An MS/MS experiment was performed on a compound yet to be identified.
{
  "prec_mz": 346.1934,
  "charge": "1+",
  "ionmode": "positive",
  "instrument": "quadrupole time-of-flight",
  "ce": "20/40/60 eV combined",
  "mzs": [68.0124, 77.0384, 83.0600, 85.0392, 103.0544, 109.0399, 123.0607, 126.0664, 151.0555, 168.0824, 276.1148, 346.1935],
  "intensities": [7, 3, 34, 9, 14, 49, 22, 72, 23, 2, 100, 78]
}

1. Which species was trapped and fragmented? [M+H]+
2. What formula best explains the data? C19H24FN3O2
3. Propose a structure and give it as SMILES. C1(C)Oc2c(F)cccc2C1NC(=O)c1cnn(C(CC)CC)c1C
